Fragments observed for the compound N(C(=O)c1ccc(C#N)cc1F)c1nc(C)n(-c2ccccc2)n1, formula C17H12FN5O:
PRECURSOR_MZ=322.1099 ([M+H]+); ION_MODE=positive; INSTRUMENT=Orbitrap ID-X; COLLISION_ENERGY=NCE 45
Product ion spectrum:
No.	m/z	relative abundance
1	304.099	999
2	148.019	155
3	117.045	144
4	95.049	91
5	89.038	69
6	105.045	43
7	65.038	24
8	77.038	24
